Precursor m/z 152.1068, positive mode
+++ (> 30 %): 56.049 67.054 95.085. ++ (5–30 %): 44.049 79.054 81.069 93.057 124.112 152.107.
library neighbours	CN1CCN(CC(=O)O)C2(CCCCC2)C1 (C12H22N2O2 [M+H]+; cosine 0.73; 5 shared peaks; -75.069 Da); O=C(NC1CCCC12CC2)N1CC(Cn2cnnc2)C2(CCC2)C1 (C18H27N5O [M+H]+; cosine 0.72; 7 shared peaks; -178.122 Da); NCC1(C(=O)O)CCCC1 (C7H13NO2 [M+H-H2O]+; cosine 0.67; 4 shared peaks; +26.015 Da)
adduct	[M+H-H2O]+
neutral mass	169.1103
formula	C9H15NO2
rdbe	3
groups	carboxylic acid, secondary amine, piperidine
smiles	O=C(O)C1C2CCCC1CNC2
instrument	Orbitrap ID-X
collision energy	NCE 45%
